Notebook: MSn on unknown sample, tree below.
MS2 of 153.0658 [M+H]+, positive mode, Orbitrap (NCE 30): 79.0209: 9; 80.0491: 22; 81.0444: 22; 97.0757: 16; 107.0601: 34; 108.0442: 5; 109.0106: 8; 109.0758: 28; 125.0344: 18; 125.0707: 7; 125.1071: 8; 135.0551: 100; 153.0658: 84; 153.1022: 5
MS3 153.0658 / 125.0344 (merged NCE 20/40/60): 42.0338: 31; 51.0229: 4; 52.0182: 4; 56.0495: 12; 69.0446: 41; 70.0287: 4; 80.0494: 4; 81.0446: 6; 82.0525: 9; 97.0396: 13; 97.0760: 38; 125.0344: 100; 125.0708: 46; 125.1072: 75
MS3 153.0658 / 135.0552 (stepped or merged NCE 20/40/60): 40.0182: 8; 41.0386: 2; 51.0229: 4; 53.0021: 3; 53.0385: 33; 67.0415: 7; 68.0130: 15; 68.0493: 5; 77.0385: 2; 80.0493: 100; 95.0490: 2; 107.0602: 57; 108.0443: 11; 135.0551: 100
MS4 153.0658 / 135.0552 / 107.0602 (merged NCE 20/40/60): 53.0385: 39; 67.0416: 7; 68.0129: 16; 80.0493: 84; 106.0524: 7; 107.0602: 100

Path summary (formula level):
C7H9N2O2+, minus C2H4 gives C5H5N2O2+
C7H9N2O2+, minus H2O gives C7H7N2O+, minus CO gives C6H7N2+
1. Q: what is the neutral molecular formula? C7H8N2O2
2. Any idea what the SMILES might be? O=C(O)c1cnn2c1CCC2
